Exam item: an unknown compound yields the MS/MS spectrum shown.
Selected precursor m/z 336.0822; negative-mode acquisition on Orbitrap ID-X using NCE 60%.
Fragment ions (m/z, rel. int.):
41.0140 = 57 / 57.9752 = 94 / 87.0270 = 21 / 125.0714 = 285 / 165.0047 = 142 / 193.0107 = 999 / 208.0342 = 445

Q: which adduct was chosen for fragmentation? [M-H]-. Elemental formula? C15H16FN3O3S. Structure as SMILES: O=C(O)CSc1nnc(-c2ccc(F)cc2)n1CC1CCCO1.
